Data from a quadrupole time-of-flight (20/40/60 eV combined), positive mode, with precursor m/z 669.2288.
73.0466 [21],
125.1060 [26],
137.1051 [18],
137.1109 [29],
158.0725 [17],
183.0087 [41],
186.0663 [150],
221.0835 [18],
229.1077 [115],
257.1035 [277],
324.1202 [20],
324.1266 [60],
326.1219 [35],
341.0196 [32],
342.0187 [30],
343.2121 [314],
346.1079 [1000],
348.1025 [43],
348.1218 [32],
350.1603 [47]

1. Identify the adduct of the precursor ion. [2M+Na]+
2. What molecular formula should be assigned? C16H21NO4S
3. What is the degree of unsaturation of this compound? 7
4. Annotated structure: CS(=O)(=O)c1ccccc1C(=O)N1CCC2(CCCOC2)C1
